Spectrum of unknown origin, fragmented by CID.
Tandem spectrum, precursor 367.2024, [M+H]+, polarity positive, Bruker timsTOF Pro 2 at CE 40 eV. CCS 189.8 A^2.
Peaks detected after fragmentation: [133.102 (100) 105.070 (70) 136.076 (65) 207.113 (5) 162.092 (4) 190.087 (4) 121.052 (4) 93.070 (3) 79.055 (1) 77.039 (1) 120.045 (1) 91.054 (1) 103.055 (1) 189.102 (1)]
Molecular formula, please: C22H26N2O3. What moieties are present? amide, lactam, methoxy, benzene ring. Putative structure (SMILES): COc1ccccc1N1CCC(NC(=O)C(C)(C)c2ccccc2C)C1=O.
